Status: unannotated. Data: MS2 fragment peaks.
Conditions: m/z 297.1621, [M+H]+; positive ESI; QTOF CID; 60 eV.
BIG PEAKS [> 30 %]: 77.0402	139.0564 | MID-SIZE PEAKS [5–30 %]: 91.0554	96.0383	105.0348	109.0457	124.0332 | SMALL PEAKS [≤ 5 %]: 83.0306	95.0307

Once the [M+H]+ adduct is accounted for, M = 297.1621 - 1.0073 = 296.1548 Da.
We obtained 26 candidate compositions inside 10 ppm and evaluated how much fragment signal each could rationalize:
C12H22F2N2O4 +0.2 ppm, 100%
C15H21FN2O3 +4.1 ppm, 100%
C11H20N8S +5.6 ppm, 80%
C8H18F2N8O2 +9.3 ppm, 100%
C20H21FO -9.5 ppm, 100%
Tied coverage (C15H21FN2O3 / C20H21FO). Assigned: C15H21FN2O3 | +4.1 ppm | RDBE 6
Interpreting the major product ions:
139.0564 C8H8FO+, loss of C7H14N2O2
124.0332 C7H5FO+, loss of C8H17N2O2
109.0457 C7H6F+, loss of C8H16N2O3; fluorobenzyl
96.0383 C6H5F+, loss of C9H17N2O3
95.0307 C6H4F+, loss of C9H18N2O3
Putative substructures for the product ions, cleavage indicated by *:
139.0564 *Cc1ccc(OC)c(F)c1
124.0332 *c1ccc(OC)c(F)c1
109.0457 *Cc1ccc(*)c(F)c1
96.0383 *c1ccc(*)c(F)c1
We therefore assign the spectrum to c1cc(CNCC2(C(N)=O)CCOCC2)cc(F)c1OC, a compound of formula C15H21FN2O3.
